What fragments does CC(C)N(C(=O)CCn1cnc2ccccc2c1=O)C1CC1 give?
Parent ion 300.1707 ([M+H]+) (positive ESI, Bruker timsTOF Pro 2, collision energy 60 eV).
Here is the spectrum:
77.0382 3
84.0448 35
84.0811 13
92.0492 5
102.0344 5
104.0500 6
112.0762 82
120.0448 7
129.0449 9
130.0290 12
147.0567 100
154.1243 8
201.0663 5
